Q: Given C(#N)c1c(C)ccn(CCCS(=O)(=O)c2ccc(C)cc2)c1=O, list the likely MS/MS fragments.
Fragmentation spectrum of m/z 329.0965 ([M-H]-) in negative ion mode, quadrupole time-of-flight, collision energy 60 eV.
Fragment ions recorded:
pico 63.9629 intens. 71, pico 65.9981 intens. 12, pico 89.0144 intens. 6, pico 89.0172 intens. 4, pico 91.0553 intens. 57, pico 104.0370 intens. 3, pico 107.0495 intens. 14, pico 118.0310 intens. 3, pico 132.0334 intens. 100, pico 155.0165 intens. 9
CCS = 167.1
